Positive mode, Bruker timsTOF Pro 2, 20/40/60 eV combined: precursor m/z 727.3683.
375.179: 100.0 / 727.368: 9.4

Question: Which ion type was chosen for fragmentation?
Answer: [2M+Na]+
Question: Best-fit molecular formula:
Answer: C20H24N4O2
